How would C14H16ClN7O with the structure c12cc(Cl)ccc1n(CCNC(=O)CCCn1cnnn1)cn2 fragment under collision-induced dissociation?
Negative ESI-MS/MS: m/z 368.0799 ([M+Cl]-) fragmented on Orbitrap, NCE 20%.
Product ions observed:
# >30%
151.006 [C7H4ClN2-], 304.096, 332.102 [C14H15ClN7O-], 368.079
# 5-30%
69.020 [CHN4-]
# <5%
126.067, 219.044
